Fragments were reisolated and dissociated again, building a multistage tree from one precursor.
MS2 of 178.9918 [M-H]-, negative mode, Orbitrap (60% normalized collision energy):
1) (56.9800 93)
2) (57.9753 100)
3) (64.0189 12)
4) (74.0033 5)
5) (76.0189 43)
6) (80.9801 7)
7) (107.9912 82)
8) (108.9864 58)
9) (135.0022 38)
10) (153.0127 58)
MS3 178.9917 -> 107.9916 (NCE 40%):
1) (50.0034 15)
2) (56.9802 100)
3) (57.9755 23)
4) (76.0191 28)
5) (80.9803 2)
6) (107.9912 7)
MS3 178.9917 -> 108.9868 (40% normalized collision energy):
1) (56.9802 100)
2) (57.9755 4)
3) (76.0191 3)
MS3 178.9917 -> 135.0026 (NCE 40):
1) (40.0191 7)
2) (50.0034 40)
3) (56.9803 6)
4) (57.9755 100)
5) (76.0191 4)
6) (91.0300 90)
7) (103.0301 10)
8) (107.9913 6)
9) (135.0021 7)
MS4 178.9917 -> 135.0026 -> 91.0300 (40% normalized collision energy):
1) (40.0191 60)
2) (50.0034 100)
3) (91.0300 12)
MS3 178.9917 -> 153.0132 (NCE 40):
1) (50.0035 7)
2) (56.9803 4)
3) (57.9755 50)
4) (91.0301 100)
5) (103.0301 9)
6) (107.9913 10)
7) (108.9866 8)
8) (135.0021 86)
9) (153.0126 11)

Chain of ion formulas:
C7H3N2O2S- -(CO2)-> C6H3N2S- -(CS)-> C5H3N2-
Formula: C7H4N2O2S
Smiles: O=C(O)c1ccc2nsnc2c1
